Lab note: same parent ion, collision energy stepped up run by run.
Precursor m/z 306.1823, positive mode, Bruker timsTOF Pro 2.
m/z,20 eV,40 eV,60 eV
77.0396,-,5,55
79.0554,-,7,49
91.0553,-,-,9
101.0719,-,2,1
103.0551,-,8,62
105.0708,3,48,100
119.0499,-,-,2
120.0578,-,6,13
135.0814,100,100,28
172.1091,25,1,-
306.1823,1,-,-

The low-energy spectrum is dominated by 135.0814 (C9H11O+), the high-energy spectrum by 105.0708 (C8H9+).
Name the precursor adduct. [M+H]+. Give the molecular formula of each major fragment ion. 172.1091 C7H14N3O2+, 135.0814 C9H11O+, 105.0708 C8H9+, 103.0551 C8H7+, 79.0554 C6H7+, 77.0396 C6H5+. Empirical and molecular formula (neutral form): C16H23N3O3. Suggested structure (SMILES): COc1ccccc1C(C)N(C)CC(=O)N1CCNC(=O)C1.
